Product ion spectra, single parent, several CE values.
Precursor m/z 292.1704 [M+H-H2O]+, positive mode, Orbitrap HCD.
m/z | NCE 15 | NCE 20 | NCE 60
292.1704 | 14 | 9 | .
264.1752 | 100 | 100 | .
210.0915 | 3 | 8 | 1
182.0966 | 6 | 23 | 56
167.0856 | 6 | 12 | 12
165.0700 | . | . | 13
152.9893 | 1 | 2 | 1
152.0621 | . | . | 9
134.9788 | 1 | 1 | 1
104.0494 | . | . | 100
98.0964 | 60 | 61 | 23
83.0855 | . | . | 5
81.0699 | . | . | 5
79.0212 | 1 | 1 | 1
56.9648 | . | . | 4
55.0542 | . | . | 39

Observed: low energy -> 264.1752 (C19H22N+) base peak; high energy -> 104.0494 (C7H6N+) base peak.
Main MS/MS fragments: 264.1752 C19H22N+, 182.0966 C13H12N+, 167.0856 C13H11+, 165.0700 C13H9+, 104.0494 C7H6N+, 98.0964 C6H12N+, 55.0542 C4H7+. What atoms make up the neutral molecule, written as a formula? C20H23NO2. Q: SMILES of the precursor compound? O=C(NC1CCCCC1)C(O)(c1ccccc1)c1ccccc1. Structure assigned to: Benzenamine, N-cyclohexyl-alpha-hydroxy-alpha-phenyl-.
